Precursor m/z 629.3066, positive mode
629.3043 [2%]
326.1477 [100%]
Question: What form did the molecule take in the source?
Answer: [2M+Na]+
Question: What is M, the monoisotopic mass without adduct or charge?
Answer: 303.1583
Question: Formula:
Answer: C16H21N3O3
Question: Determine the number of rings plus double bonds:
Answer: 8
Question: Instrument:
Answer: Bruker timsTOF Pro 2
Question: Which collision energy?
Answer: 20 eV
Question: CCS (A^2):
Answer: 237.0
